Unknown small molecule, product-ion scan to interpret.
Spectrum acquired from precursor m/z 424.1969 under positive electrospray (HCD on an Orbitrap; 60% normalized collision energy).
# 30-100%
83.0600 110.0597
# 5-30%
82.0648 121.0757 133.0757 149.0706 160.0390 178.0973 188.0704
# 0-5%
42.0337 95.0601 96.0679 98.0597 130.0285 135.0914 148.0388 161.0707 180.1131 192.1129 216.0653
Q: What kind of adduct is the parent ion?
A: [M+H]+
Q: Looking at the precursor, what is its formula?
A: C22H26N5O4+
Q: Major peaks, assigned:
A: 178.0973 C9H12N3O+; 160.0390 C9H6NO2+; 149.0706 C8H9N2O+; 133.0757 C8H9N2+; 121.0757 C7H9N2+; 110.0597 C6H8NO+; 83.0600 C4H7N2+; 82.0648 C5H8N+
Q: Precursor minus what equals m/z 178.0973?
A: C13H14N2O3
Q: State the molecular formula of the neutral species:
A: C22H25N5O4
Q: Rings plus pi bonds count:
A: 13
Q: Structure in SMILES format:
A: CN1C(=O)CC(CNC(=O)CCCN2C(=O)c3ccccc3C2=O)C1c1nccn1C
